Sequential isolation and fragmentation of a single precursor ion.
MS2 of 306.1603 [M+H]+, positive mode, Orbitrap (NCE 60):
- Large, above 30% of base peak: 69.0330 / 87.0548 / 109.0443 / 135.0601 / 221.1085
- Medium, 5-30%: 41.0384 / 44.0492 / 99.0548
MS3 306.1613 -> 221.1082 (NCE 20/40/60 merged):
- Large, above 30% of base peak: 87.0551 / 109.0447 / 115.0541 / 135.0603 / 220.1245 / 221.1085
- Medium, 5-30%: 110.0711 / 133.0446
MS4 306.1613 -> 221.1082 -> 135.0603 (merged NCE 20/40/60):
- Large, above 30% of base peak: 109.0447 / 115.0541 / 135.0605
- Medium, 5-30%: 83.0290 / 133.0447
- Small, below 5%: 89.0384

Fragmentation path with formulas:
C16H21FN3O2+ -(C4H7NO)-> C12H14FN2O+ -(C3H6N2O)-> C9H8F+
Question: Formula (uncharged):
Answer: C16H20FN3O2
Question: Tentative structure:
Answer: O=C(NCC(Cc1cccc(F)c1)N1CCNC1=O)C1CC1
